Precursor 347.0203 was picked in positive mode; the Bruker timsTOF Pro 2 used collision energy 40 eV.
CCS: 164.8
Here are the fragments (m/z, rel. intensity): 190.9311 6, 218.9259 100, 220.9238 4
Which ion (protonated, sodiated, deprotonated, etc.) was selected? [M+H]+
Q: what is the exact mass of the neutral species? 346.0128
Elemental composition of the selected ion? C13H14BrF2N2O2+
Fragment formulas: 218.9259 C7H2BrF2O+, 190.9311 C6H2BrF2+
What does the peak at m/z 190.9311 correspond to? C6H2BrF2+
Assign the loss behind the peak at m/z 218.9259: C6H12N2O
Which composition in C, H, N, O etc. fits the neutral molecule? C13H13BrF2N2O2
Index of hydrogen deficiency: 7
Contained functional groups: amide, benzene ring, pyrrolidine, aryl fluoride, aryl bromide
Output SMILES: CC1CN(C(=O)c2cc(Br)c(F)cc2F)CC1C(N)=O
Identified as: (3S,4S)-1-(5-bromo-2,4-difluorobenzoyl)-4-methylpyrrolidine-3-carboxamide
